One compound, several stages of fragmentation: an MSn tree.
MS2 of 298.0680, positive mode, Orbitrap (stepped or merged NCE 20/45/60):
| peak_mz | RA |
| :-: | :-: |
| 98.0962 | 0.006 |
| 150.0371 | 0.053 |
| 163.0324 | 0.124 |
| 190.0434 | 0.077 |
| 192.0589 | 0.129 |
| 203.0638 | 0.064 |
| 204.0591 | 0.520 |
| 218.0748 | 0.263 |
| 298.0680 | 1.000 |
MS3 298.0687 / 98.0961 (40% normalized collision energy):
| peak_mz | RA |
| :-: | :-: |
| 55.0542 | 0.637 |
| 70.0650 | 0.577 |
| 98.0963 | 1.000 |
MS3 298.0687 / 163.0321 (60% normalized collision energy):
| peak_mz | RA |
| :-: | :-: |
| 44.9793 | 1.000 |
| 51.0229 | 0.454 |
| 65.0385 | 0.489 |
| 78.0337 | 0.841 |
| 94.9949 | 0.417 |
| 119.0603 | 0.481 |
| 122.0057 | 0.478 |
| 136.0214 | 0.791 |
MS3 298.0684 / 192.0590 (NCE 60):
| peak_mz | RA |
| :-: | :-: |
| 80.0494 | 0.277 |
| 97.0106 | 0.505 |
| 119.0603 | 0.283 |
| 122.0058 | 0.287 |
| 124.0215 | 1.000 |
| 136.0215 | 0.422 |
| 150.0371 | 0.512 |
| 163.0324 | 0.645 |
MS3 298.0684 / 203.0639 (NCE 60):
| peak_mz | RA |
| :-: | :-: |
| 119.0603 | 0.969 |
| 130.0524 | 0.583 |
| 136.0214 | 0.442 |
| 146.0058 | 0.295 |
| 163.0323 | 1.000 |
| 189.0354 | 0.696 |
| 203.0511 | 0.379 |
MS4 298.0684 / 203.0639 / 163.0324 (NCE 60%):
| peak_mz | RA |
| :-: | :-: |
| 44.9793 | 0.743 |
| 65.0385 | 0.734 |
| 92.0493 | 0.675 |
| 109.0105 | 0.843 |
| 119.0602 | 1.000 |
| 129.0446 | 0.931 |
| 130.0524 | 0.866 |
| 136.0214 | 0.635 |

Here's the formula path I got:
C12H16N3O2S2+, minus C4H9NO2S gives C8H7N2S+
C12H16N3O2S2+, minus C3H6O2S gives C9H10N3S+
C12H16N3O2S2+, minus CH5NO2S gives C11H11N2S+, minus C3H4 gives C8H7N2S+
Adduct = [M+H]+
Formula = C12H15N3O2S2
Smiles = Cc1nc(N2CC(S(C)(=O)=O)C2)c2c(C)csc2n1
Name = 1-{2,5-dimethylthieno[2,3-d]pyrimidin-4-yl}-3-methanesulfonylazetidine
